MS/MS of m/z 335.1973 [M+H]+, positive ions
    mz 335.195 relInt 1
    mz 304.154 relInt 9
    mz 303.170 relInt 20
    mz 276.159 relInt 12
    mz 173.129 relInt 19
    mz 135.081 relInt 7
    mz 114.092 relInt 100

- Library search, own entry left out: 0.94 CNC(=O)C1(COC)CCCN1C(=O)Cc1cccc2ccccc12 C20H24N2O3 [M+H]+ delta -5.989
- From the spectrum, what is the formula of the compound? C18H26N2O4
- Translate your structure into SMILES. CNC(=O)C1(COC)CCCN1C(=O)Cc1cc(C)ccc1OC
- Identity: 1-[2-(2-methoxy-5-methylphenyl)acetyl]-2-(methoxymethyl)-N-methylpyrrolidine-2-carboxamide
- MS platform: Bruker timsTOF Pro 2
- CE: 20 eV
- CCS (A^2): 176.4
